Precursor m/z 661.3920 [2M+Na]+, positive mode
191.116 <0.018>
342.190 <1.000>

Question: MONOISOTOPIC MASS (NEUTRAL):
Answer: 319.2008
Question: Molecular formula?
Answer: C16H25N5O2
Question: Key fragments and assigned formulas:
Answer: 342.190 C16H25N5NaO2+
Question: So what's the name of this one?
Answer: 4-cyclopropanecarbonyl-N-[2-(4-methyl-1H-pyrazol-1-yl)ethyl]-1,4-diazepane-1-carboxamide
Question: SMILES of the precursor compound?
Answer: Cc1cnn(CCNC(=O)N2CCCN(C(=O)C3CC3)CC2)c1
Question: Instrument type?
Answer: Bruker timsTOF Pro 2
Question: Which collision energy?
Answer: stepped 20/40/60 eV
Question: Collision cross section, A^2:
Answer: 257.1
